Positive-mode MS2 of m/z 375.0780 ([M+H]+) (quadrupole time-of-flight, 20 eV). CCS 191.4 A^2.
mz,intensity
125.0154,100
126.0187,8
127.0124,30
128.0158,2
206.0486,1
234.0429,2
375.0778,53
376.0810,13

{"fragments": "125.0154 C7H6Cl+", "diagnostic_ions": "125.0154 = chlorobenzyl", "formula": "C18H16Cl2N4O", "groups": "amide; benzene ring; pyridine; pyrazole; aryl chloride", "smiles": "Cc1cc(C)n(-c2ccc(Cl)c(C(=O)NCc3ccc(Cl)cc3)n2)n1"}
